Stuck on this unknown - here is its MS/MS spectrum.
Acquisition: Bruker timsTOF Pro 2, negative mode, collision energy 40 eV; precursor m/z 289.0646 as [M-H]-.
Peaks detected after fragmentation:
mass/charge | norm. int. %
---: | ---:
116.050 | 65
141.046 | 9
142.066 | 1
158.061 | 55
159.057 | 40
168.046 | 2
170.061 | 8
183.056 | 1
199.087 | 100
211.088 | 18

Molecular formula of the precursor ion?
C14H13N2O3S-
Deduce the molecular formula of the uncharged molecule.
C14H14N2O3S
Count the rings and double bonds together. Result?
9
Enter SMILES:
O=C(NC1(C(=O)O)CCSC1)c1cccc2cc[nH]c12
Identified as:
3-(1H-indole-7-amido)thiolane-3-carboxylic acid
